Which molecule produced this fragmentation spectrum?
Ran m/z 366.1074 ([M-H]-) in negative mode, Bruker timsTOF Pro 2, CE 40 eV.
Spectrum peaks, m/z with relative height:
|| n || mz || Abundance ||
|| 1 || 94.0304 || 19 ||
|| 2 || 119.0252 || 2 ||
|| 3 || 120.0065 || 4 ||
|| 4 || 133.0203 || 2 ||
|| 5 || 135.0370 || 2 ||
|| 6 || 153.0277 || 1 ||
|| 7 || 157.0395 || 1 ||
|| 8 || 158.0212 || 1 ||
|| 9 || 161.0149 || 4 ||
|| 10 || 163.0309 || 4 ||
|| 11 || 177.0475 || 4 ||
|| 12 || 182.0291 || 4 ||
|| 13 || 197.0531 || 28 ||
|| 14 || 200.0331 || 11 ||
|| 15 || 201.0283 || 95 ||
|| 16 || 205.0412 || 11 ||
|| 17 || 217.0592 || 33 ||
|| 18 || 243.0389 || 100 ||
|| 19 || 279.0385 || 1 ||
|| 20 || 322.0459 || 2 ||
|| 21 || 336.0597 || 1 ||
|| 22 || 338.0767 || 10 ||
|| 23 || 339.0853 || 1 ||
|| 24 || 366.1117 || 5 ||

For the [M-H]- case the neutral comes to 366.1074 + 1.0073 = 367.1147 Da.
Of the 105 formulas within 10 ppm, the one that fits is C17H16F3N3O3 (+0.8 ppm, RDBE 10).
Sub-formulas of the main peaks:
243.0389 C10H6F3N2O2-, loss of C7H9NO
217.0592 C9H8F3N2O-, loss of C8H7NO2
201.0283 C8H4F3N2O-, loss of C9H11NO2
200.0331 C9H5F3NO-, loss of C8H10N2O2
197.0531 C9H7F2N2O-, loss of C8H8FNO2
Substructures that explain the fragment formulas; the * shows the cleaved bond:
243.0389 *C(=O)Nc1ccc(NC(C)=O)cc1C(F)(F)F
217.0592 *Nc1ccc(NC(C)=O)cc1C(F)(F)F
200.0331 *c1ccc(NC(C)=O)cc1C(F)(F)F
The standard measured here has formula C17H16F3N3O3 and structure CCOc1ncccc1C(=O)Nc1ccc(NC(C)=O)cc1C(F)(F)F.
